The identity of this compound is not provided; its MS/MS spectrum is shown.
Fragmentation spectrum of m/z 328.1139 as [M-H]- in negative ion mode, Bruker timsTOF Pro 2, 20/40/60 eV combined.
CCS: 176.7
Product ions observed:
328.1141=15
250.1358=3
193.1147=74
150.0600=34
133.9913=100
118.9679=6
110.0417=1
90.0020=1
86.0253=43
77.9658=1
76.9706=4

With [M-H]- as the ion type, we get M = 328.1139 + 1.0073 = 329.1212.
Of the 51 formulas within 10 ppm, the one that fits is C14H20FN3O3S (+0.7 ppm, RDBE 6).
Formulas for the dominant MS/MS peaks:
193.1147 C11H14FN2-, loss of C3H5NO3S
133.9913 C3H4NO3S-, loss of C11H15FN2
118.9679 C2HNO3S-, loss of C12H18FN2
76.9706 CHO2S-, loss of C13H18FN3O
Q: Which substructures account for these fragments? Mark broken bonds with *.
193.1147 *N1CCN(CCC)c2ccc(F)cc21
133.9913 *C(=O)CS(=O)(=O)NC
118.9679 *NS(=O)(=O)CC(*)=O
76.9706 *CS(*)(=O)=O
Final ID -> CCCN1CCN(C(=O)CS(=O)(=O)NC)c2cc(F)ccc21 | C14H20FN3O3S
